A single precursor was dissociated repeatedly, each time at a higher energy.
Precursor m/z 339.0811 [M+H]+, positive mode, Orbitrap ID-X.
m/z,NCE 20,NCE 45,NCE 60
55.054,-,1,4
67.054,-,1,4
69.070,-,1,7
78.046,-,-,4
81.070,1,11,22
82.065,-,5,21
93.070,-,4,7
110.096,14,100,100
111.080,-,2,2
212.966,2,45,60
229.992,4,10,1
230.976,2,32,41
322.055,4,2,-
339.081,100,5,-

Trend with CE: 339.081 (C14H20BrN4O+) dominant early, 110.096 (C7H12N+) dominant late.
What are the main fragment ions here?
212.966 C7H6BrN2O+; 110.096 C7H12N+; 82.065 C5H8N+; 81.070 C6H9+
Molecular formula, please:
C14H19BrN4O
In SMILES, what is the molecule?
O=C(NC12CCCC1NCC2)c1nn2c(c1Br)CCC2
